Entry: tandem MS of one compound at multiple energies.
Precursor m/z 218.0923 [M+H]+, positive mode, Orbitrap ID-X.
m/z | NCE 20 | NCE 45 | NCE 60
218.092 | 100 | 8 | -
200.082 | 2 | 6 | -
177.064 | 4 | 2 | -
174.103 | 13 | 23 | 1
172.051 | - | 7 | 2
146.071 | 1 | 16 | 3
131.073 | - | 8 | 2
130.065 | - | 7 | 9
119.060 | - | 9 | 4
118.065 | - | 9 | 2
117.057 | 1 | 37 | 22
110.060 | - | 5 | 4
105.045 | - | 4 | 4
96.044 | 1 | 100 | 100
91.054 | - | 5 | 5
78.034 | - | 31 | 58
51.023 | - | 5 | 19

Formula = C11H11N3O2
Smiles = CCc1c(C(=O)O)cnn1-c1ccccn1
